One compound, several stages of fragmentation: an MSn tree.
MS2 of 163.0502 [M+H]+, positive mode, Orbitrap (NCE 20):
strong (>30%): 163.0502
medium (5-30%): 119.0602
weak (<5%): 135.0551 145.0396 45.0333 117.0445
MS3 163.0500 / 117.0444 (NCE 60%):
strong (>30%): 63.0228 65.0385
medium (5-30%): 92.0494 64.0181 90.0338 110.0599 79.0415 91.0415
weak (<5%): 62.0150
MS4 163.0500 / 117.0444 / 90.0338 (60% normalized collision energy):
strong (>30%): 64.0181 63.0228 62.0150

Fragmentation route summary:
C8H7N2O2+, minus CH2O2 gives C7H5N2+, minus CHN gives C6H4N+
1. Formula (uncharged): C8H6N2O2
2. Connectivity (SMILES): O=C(O)c1cnc2[nH]ccc2c1
